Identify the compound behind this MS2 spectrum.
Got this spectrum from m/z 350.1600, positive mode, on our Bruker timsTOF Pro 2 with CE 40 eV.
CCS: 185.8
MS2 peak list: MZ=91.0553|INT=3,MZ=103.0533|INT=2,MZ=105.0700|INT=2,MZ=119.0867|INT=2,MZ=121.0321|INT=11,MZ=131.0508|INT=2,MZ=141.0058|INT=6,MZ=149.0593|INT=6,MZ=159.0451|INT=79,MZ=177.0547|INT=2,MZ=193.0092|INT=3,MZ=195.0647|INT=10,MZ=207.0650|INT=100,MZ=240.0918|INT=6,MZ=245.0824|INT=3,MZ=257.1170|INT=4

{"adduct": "[M+H]+", "formula": "C18H23NO6", "smiles": "CONC(=O)CCC(C)=CCc1c(O)c2c(c(C)c1OC)COC2=O", "name": "6-(4-hydroxy-6-methoxy-7-methyl-3-oxo-1,3-dihydro-2-benzofuran-5-yl)-N-methoxy-4-methylhex-4-enamide"}
